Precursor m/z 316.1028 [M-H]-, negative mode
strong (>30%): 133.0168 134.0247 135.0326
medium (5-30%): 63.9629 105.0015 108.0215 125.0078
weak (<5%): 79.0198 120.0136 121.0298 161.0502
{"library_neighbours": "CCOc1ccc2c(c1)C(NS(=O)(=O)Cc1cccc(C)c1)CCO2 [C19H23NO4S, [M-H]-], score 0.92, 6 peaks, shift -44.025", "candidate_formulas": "C14H20FNO4S (+1.2 ppm), C8H21FN5O3PS (+4.4 ppm), C9H16ClN9O2 (-4.6 ppm), C11H19ClF3N3O2 (-5.4 ppm); 46 CHNOPSFCl formulas within 10 ppm", "formula": "C14H20FNO4S", "smiles": "CCOc1ccc2c(c1)C(NS(=O)(=O)CCCF)CCO2", "name": "N-(6-ethoxy-3,4-dihydro-2H-1-benzopyran-4-yl)-3-fluoropropane-1-sulfonamide", "instrument": "Bruker timsTOF Pro 2", "collision_energy": "60 eV", "ccs": "171.9"}
